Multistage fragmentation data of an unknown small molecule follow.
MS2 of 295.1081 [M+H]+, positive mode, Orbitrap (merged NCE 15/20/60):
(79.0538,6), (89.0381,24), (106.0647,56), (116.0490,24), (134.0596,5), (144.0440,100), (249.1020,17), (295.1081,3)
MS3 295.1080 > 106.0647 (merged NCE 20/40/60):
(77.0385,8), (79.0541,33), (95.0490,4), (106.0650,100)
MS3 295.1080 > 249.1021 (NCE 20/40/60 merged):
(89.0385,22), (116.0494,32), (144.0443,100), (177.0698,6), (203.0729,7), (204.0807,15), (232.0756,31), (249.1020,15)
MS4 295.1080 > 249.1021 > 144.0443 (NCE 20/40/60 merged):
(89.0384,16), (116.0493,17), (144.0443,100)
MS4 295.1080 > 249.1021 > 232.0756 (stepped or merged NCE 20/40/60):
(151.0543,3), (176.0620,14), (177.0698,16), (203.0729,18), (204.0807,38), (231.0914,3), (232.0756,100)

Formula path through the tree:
C17H15N2O3+ -(C10H7NO3)-> C7H8N+
C17H15N2O3+ -(CH2O2)-> C16H13N2O+ -(C7H7N)-> C9H6NO+
C17H15N2O3+ -(CH2O2)-> C16H13N2O+ -(H3N)-> C16H10NO+
Proposed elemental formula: C17H14N2O3
Connectivity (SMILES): O=C(NC(C(=O)O)c1ccccc1)c1cc2ccccc2[nH]1
